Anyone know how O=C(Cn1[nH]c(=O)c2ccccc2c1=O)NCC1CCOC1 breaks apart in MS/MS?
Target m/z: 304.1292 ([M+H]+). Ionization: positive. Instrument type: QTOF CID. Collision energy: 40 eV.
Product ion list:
```text
203.045	269 C10H7N2O3+
175.051	587 C9H7N2O2+
163.051	40 C8H7N2O2+
148.040	232
130.029	1000
129.033	31
103.055	23
102.034	59
84.081	50 C5H10N+
83.049	57 C5H7O+
82.065	104 C5H8N+
```
